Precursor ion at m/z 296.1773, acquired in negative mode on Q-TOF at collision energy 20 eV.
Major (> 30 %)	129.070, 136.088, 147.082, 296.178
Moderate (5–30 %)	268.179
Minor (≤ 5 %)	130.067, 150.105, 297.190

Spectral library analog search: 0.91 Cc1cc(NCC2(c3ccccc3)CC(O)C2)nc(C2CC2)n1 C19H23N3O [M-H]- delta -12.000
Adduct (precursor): [M-H]-
Deduce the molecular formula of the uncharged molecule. C18H23N3O
Main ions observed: 147.082 C10H11O-; 136.088 C7H10N3-; 129.070 C10H9-
Connectivity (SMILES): CC(C)c1nccc(NCC2(c3ccccc3)CC(O)C2)n1
